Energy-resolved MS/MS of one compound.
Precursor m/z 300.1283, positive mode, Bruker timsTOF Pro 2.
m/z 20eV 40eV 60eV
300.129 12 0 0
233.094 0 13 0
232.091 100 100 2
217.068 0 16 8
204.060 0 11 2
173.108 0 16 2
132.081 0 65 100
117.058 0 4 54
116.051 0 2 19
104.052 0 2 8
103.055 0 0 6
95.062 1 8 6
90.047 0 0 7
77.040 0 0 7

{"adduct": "[M+H]+", "fragments": "232.091 C12H14N3S+; 217.068 C11H11N3S+; 204.060 C10H10N3S+", "formula": "C15H17N5S", "smiles": "CCc1ccc(-c2nnc(SCCn3cccn3)[nH]2)cc1"}
